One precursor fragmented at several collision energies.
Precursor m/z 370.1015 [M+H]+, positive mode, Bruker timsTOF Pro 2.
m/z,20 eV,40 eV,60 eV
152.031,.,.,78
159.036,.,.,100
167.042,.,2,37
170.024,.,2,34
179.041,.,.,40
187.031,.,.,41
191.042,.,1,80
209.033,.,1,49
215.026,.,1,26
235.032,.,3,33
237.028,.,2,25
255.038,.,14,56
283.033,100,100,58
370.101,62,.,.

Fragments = 283.033 C12H6F3N2O3+; 255.038 C11H6F3N2O2+; 237.028 C13H5N2O3+; 235.032 C11H5F2N2O2+; 215.026 C11H4FN2O2+; 209.033 C10H4F3N2+; 170.024 C10H4NO2+
Formula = C16H14F3N3O4
Smiles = O=C(O)c1cnn(-c2ccc(C(=O)N3CCOCC3)cc2)c1C(F)(F)F
